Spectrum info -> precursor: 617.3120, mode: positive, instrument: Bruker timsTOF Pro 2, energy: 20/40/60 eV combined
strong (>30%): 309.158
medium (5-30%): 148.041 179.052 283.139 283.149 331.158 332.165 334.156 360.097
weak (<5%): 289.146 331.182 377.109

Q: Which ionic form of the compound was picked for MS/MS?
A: [2M+H]+
Q: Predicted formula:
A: C19H20N2O2
Q: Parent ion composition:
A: C38H41N4O4+
Q: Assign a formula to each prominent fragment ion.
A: 309.158 C19H21N2O2+; 148.041 C8H6NO2+
Q: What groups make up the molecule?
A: amide, benzene ring, pyrrolidine
Q: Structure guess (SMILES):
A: NC(=O)c1cccc(C(=O)N2CCC(Cc3ccccc3)C2)c1
